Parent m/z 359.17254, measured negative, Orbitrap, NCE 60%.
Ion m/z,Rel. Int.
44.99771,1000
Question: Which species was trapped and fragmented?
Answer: [M+HCOO]-
Question: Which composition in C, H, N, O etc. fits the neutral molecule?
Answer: C17H22N4O2
Question: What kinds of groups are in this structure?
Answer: urea; benzene ring; pyrazole
Question: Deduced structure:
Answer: Cc1nn(-c2ccccc2)c(C)c1NC(=O)NCC1CCCO1
